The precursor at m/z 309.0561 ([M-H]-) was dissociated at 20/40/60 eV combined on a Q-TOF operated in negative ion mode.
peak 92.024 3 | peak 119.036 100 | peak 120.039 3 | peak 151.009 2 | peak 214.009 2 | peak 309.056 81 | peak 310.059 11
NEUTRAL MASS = 310.0637
FORMULA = C14H10N6OS
FRAGMENTS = 119.036 C5H3N4-
RDBE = 13
GROUPS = thioether, benzene ring, pyrimidine
SMILES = c1ccc2nc(CSc3nc4ncccn4n3)[nH]c(=O)c2c1
